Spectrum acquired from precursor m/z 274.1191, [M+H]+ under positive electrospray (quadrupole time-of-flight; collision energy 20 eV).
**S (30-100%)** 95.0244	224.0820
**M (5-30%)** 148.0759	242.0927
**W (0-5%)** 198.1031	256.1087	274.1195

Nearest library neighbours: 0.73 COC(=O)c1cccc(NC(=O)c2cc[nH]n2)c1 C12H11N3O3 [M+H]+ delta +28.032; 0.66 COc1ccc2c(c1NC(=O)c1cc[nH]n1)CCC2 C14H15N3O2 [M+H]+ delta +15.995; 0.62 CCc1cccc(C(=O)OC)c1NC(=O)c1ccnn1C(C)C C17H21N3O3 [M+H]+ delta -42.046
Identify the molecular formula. C14H15N3O3
Major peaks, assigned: 256.1087 C14H14N3O2+; 242.0927 C13H12N3O2+; 224.0820 C13H10N3O+; 148.0759 C9H10NO+; 95.0244 C4H3N2O+
Functional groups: ester; amide; methoxy; benzene ring; pyrazole
Compound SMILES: COC(=O)CCc1cccc(NC(=O)c2cc[nH]n2)c1
